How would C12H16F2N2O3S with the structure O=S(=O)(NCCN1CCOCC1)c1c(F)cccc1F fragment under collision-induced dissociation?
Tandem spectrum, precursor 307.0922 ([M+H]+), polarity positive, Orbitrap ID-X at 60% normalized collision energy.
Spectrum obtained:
Big peaks [30-100%]: 176.9817 114.0912 100.0756 70.0650
Mid-size peaks [5-30%]: 147.0252 141.0258 129.0146 88.0756 86.0963 84.0806 45.0335 42.0339
Small peaks [0-5%]: 220.0242 68.0494 58.0651 56.0495
